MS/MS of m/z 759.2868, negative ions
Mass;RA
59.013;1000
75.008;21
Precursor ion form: [M+HCOO]-
State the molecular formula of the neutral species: C37H46O14
Characteristic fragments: 59.013 = acetate or sugar cross-ring ion
Class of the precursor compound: Carboxylic acids and derivatives / Hexacarboxylic acids and derivatives
Where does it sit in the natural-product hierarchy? Terpenoids / Diterpenoids
Resolved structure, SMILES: CC(=O)OCC(=O)OC1C2C(OC(=O)c3ccccc3)C(C)CC2(O)C(OC(C)=O)C2(C)C3CC(C)(C)C(=O)C3CC1(OC(C)=O)C2OC(C)=O
MS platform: Orbitrap ID-X
CE: 60% (normalized)
